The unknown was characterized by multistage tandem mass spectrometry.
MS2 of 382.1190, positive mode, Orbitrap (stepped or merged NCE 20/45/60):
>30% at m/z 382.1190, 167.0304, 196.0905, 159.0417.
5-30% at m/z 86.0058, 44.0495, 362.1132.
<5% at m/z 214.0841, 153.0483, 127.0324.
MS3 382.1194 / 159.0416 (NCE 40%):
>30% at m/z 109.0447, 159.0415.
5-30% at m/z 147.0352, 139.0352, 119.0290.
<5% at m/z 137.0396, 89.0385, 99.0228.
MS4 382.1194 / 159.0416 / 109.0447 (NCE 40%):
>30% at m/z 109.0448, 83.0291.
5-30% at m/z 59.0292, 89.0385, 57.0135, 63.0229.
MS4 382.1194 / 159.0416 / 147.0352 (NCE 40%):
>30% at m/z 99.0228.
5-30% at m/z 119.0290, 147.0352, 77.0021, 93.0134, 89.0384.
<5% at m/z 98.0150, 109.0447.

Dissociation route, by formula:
C18H19F3N3OS+, minus C10H13N3OS gives C8H6F3+, minus CF2 gives C7H6F+
Precursor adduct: [M+H]+
Deduce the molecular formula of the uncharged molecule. C18H18F3N3OS
Give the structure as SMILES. C1C2CN(C(=O)Cc3ccc(C(F)(F)F)cc3)CC2CN1c1nccs1
